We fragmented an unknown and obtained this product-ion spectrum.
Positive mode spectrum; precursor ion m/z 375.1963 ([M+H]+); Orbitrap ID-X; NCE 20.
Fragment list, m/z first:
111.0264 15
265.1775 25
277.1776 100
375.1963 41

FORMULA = C18H26N6OS
GROUPS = alcohol; thiophene; imidazole; pyrimidine
NAME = GV-58
SMILES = C(C)Cn1cnc2c(NCc3ccc(C)s3)nc(NC(CC)CO)nc21
